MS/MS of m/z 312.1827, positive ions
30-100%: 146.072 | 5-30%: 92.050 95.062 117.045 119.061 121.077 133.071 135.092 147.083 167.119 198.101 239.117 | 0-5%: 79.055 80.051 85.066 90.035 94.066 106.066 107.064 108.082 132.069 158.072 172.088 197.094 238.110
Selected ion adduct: [M+H]+
Molecular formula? C17H21N5O
Ion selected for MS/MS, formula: C17H22N5O+
Rings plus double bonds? 10
Structure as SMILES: COCC1CN(c2nc(C)ccc2C#N)CC1c1cnn(C)c1
Which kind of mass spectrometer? Bruker timsTOF Pro 2
Which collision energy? 40 eV
Collision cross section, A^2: 181.0
